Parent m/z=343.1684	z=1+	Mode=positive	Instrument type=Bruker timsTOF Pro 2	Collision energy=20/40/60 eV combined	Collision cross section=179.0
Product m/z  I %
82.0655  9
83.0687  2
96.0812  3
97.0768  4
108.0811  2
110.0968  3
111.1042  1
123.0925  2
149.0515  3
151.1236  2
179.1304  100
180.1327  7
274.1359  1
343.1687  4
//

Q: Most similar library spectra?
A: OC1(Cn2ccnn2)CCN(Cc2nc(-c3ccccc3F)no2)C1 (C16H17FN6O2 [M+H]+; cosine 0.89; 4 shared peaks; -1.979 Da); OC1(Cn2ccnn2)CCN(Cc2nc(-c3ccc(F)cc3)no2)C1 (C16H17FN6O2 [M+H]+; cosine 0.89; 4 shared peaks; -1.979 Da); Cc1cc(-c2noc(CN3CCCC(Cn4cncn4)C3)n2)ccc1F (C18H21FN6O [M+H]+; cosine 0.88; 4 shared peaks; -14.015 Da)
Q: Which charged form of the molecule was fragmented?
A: [M+H]+
Q: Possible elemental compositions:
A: C14H28F2N2OS2 (0.0 ppm), C17H19FN6O (+2.0 ppm), C13H27FN2O5S (-3.9 ppm); 55 CHNOPSFCl formulas within 10 ppm
Q: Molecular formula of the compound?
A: C17H19FN6O
Q: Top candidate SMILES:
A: Fc1ccccc1-c1noc(CN2CCCC(Cn3ccnn3)C2)n1
